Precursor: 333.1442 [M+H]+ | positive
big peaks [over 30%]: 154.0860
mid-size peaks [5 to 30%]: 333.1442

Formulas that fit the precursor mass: C17H20N2O5 (-0.9 ppm), C13H24F3O4P (+1.5 ppm), C12H21ClN6O3 (+1.7 ppm), C10H20N8O3S (-3.0 ppm); 29 CHNOPSFCl formulas within 5 ppm. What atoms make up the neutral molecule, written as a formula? C17H20N2O5. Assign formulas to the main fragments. 154.0860 C8H12NO2+. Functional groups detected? methoxy, urea, benzene ring. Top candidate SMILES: COc1ccc(NC(=O)Nc2ccc(OC)cc2OC)c(OC)c1. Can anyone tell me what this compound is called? 1,3-bis(2,4-dimethoxyphenyl)urea. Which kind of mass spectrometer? Orbitrap ID-X. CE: NCE 15.
